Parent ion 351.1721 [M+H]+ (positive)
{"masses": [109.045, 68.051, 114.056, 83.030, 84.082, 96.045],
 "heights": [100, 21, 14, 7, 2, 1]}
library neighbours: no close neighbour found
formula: C18H23FN2O4
precursor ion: C18H24FN2O4+
diagnostic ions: 109.045 = fluorobenzyl; 84.082 = tetrahydropyridinium (piperidine type)
smiles: O=C(O)C1CCC(C(=O)N2CCC(OCc3ccc(F)cc3)CC2)N1
instrument: Bruker timsTOF Pro 2
collision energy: 60 eV
ccs: 173.1
